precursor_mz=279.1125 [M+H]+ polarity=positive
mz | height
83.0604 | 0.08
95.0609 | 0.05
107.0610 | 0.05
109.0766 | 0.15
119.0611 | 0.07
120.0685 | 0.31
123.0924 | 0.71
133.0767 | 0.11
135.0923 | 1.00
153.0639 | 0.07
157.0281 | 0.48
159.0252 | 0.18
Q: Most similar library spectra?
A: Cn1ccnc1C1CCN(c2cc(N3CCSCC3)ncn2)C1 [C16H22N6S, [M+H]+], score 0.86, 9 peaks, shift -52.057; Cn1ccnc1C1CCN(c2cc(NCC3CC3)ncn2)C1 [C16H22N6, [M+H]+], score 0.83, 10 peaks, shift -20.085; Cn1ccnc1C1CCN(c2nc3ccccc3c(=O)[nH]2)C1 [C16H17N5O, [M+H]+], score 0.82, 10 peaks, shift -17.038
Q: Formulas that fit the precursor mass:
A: C9H15F5N2O2 (-0.5 ppm), C12H15ClN6 (+2.0 ppm), C14H15FN2O3 (-5.2 ppm), C9H18F4N2OS (-8.5 ppm); 28 CHNOPSFCl formulas within 10 ppm
Q: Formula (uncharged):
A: C12H15ClN6
Q: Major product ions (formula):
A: 157.0281 C5H6ClN4+; 135.0923 C8H11N2+; 133.0767 C8H9N2+; 123.0924 C7H11N2+; 120.0685 C7H8N2+; 119.0611 C7H7N2+; 109.0766 C6H9N2+; 83.0604 C4H7N2+
Q: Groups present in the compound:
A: pyrrolidine; imidazole; pyrimidine; aryl chloride
Q: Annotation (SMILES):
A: Cn1ccnc1C1CCN(c2ncnc(N)c2Cl)C1
Q: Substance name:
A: 5-chloro-6-[3-(1-methyl-1H-imidazol-2-yl)pyrrolidin-1-yl]pyrimidin-4-amine
Q: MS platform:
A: Bruker timsTOF Pro 2
Q: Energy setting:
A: 40 eV
Q: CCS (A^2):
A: 157.5
